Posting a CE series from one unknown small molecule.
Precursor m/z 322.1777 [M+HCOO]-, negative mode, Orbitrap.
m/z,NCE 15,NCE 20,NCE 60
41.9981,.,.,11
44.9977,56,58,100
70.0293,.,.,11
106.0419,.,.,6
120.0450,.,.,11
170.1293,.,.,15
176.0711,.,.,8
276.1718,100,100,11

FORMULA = C15H23N3O2
SMILES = CC(C(=O)NCc1cccc(O)c1)N1CCN(C)CC1
